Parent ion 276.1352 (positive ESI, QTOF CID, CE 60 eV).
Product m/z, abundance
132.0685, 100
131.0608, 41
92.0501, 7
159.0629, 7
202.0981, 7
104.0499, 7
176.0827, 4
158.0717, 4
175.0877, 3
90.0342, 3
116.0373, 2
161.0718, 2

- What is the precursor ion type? [M+H]+
- Deduce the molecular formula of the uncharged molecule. C14H17N3O3
- What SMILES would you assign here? CCOC(=O)C(C)NC(=O)c1ccc2c(c1)ncn2C
